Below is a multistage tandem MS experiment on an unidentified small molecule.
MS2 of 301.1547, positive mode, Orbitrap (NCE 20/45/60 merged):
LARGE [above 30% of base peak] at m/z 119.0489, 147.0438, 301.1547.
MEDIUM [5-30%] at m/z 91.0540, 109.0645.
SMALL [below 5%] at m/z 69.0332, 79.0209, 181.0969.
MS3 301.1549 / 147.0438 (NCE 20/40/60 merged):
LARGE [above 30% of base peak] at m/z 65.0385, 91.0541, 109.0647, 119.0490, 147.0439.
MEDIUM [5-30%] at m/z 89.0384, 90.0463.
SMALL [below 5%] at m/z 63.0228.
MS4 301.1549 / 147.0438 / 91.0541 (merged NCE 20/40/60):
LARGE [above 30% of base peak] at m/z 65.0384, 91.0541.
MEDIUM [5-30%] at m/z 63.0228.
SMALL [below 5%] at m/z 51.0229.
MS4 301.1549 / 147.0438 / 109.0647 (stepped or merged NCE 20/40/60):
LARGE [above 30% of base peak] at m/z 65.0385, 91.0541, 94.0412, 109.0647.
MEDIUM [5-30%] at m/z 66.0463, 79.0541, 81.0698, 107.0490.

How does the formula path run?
C17H21N2O3+, minus C8H14N2O gives C9H7O2+, minus C2O2 gives C7H7+
ADDUCT	[M+H]+
FORMULA	C17H20N2O3
SMILES	O=C1CC2(CCN(C(=O)c3ccc4c(c3)COC4)CC2)CN1
